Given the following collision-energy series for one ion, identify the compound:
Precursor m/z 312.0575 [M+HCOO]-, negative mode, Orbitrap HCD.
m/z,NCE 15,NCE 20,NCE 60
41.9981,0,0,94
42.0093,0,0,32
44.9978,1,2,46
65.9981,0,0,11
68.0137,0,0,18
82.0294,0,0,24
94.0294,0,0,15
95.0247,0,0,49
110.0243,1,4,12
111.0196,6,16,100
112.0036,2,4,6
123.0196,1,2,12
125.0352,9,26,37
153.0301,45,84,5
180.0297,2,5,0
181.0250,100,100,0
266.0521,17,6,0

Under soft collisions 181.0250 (C7H5N2O4-) leads; under hard collisions 111.0196 (C4H3N2O2-) leads.
Fragments: 266.0521 C9H8N5O5-, 181.0250 C7H5N2O4-, 153.0301 C6H5N2O3-, 125.0352 C5H5N2O2-, 123.0196 C5H3N2O2-, 111.0196 C4H3N2O2-, 95.0247 C4H3N2O-, 42.0093 N3-
Formula: C9H9N5O5
Smiles: [N-]=[N+]=NC1(CO)OC2C(Oc3nc(=O)ccn32)C1O
